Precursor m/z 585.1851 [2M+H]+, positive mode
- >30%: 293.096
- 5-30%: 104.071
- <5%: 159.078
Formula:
C14H16N2O3S
Determine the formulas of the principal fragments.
104.071 C4H10NO2+
Please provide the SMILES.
O=C(NCc1cc2ccccc2s1)NC1COCC1O
What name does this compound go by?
rac-1-[(1-benzothiophen-2-yl)methyl]-3-[(3R,4R)-4-hydroxyoxolan-3-yl]urea
Instrument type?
Bruker timsTOF Pro 2
CE:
20 eV
Collision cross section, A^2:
229.6
